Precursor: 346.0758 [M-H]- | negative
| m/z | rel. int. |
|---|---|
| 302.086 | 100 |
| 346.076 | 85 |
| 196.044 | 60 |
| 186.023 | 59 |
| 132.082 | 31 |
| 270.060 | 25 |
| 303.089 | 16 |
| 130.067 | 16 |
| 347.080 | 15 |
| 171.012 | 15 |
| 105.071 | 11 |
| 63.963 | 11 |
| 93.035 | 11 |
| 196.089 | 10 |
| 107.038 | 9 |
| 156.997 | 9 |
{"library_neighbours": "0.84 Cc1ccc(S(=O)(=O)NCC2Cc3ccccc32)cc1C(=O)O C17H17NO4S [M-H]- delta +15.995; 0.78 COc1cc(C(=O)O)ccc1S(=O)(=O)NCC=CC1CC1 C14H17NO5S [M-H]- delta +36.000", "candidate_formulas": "C17H17NO5S (+1.0 ppm), C14H15F2NO7 (+4.1 ppm), C11H17ClF3N3O4 (-8.3 ppm); 85 CHNOPSFCl formulas within 10 ppm", "formula": "C17H17NO5S", "smiles": "COc1ccc(C(=O)O)cc1S(=O)(=O)NCC1Cc2ccccc21", "instrument": "Bruker timsTOF Pro 2", "collision_energy": "stepped 20/40/60 eV", "ccs": "185.7"}
